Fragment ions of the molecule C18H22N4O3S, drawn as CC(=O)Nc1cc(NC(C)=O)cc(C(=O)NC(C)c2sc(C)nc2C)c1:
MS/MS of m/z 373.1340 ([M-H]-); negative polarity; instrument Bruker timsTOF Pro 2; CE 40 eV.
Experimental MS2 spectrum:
* 70.9964(9)
* 107.0608(27)
* 149.0717(65) C8H9N2O-
* 191.0827(100) C10H11N2O2-
* 192.0797(61)
* 218.0939(20) C11H12N3O2-
* 234.0877(11) C11H12N3O3-
* 260.1031(14) C13H14N3O3-
Collision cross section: 201.9
